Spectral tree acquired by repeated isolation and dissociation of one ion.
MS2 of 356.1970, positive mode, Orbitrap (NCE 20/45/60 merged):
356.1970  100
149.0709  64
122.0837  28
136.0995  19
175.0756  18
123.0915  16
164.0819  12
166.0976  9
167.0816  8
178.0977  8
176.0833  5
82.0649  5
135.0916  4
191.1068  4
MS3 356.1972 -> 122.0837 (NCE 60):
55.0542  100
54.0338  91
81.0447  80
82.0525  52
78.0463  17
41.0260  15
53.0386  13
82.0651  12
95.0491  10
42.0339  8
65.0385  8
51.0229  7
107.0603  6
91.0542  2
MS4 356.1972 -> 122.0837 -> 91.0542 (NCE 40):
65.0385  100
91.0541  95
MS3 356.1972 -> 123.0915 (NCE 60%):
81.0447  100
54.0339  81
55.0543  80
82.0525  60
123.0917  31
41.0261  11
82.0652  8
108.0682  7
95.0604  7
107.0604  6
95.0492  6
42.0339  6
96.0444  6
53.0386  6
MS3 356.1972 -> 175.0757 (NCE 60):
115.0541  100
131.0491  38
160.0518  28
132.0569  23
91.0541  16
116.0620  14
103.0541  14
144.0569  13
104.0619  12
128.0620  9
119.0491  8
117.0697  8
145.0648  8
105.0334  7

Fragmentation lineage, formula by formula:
C20H26N3O3+ -(C13H16NO3)-> C7H10N2+ -(H3N2)-> C7H7+
C20H26N3O3+ -(C13H15NO3)-> C7H11N2+
C20H26N3O3+ -(C9H15N3O)-> C11H11O2+
ADDUCT	[M+H]+
FORMULA	C20H25N3O3
SMILES	COc1ccc(C2CCCN2C(=O)c2cnc3n2CCCC3)c(OC)c1
